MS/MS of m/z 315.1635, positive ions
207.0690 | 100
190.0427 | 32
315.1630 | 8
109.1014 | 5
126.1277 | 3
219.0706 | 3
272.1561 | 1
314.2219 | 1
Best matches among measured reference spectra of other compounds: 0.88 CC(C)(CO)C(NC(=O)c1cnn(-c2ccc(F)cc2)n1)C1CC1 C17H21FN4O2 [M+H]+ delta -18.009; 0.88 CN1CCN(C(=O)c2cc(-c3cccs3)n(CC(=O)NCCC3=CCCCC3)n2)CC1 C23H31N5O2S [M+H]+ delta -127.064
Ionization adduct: [M+H-H2O]+
Formula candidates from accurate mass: C14H22F2N4O3 (+2.4 ppm), C16H28O5S (+3.1 ppm), C18H25N2O2P (+4.3 ppm); 37 CHNOPSFCl formulas within 10 ppm
Provide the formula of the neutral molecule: C14H22F2N4O3
Determine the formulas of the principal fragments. 219.0706 C7H9F2N4O2+, 207.0690 C6H9F2N4O2+, 190.0427 C6H6F2N3O2+, 126.1277 C8H16N+, 109.1014 C8H13+
Suggested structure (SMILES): Cn1nc(NC(=O)NCC2(O)CCCCCC2)cc1OC(F)F
MS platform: Bruker timsTOF Pro 2
CE: 20 eV
CCS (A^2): 178.4
